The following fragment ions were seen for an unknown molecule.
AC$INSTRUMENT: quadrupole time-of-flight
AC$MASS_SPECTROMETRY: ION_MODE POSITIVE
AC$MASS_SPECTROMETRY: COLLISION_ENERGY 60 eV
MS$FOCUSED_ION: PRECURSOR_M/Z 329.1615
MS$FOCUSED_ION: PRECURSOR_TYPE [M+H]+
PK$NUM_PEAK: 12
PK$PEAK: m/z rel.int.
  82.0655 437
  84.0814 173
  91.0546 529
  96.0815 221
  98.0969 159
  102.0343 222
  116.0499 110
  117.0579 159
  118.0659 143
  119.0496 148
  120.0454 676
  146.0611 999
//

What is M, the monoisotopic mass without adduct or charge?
328.1535
Deduce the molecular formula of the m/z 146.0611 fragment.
C9H8NO+
Formula:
C17H20N4O3
Number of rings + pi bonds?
10
Can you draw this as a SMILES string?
c1ccc(C#N)c(OCCN2CC(C)OC(c3nc(C)no3)C2)c1
